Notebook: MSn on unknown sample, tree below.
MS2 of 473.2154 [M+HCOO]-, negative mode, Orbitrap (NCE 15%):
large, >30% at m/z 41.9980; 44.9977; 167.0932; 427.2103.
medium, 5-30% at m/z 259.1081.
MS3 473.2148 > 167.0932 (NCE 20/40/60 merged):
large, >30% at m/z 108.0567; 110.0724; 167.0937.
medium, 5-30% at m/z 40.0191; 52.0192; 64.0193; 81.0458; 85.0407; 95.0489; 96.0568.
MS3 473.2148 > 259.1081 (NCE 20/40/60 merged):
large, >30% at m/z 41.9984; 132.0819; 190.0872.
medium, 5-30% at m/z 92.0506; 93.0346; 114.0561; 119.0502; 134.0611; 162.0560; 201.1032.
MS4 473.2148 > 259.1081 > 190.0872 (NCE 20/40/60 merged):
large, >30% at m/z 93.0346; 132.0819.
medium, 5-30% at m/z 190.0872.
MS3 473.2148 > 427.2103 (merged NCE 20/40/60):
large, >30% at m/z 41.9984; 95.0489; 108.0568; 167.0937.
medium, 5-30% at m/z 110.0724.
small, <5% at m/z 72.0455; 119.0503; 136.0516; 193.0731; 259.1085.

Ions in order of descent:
C22H29N6O6- -(C15H18N2O5)-> C7H11N4O-
C22H29N6O6- -(C8H14N4O3)-> C14H15N2O3- -(C3H3NO)-> C11H12NO2-
C22H29N6O6- -(CH2O2)-> C21H27N6O4-
1. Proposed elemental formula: C21H28N6O4
2. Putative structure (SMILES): CNC(=O)Cn1nc(NC(=O)NC(C)c2ccc(OCC(=O)NC3CC3)cc2)cc1C
